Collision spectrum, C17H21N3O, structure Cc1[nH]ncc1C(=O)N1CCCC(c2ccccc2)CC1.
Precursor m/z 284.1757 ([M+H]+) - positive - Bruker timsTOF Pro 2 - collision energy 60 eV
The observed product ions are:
**Weak, ≤ 5 %** 129.0705,131.0859
**Medium, 5–30 %** 91.0547,115.0547,82.0291,105.0704,117.0704
**Strong, > 30 %** 109.0403
